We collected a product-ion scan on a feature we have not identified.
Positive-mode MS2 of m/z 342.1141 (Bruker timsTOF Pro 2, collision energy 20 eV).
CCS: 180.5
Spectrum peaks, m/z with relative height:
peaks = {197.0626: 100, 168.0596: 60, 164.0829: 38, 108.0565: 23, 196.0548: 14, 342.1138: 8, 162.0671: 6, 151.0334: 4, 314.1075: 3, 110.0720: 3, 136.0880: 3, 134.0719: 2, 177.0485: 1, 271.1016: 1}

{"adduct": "[M+H]+", "formula": "C15H15N7OS", "name": "1-(1-methyl-1H-pyrazol-4-yl)-3-[(1-phenyl-1H-1,2,3,4-tetrazol-5-yl)sulfanyl]pyrrolidin-2-one", "smiles": "Cn1cc(N2CCC(Sc3nnnn3-c3ccccc3)C2=O)cn1"}
